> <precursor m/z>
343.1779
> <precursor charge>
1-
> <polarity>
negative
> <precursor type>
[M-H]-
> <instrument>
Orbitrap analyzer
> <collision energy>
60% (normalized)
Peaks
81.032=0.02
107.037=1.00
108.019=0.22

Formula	C18H24N4O3
Smiles	CCCCOc1ccc(NC(=O)Nc2cnn(C3CCOC3)c2)cc1
